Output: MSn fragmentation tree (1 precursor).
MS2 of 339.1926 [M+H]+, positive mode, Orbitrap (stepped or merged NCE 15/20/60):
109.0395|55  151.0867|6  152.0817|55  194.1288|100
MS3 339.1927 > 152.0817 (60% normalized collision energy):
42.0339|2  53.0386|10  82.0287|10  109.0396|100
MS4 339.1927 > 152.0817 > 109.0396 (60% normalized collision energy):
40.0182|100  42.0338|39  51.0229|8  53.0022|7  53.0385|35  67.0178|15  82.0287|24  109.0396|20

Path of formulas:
C18H23N6O+ -(C11H13N3)-> C7H10N3O+ -(C2H5N)-> C5H5N2O+
Formula: C18H22N6O
Smiles: Cc1c(C(=O)NCCn2cc(-c3ccccc3)nn2)cnn1C(C)C
